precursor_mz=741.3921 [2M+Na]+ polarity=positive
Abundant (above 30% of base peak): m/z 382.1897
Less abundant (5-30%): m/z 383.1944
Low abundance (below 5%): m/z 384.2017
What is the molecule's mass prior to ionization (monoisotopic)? 359.2009
Which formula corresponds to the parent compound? C20H26FN3O2
MS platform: Bruker timsTOF Pro 2
Which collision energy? 60 eV
CCS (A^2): 281.9
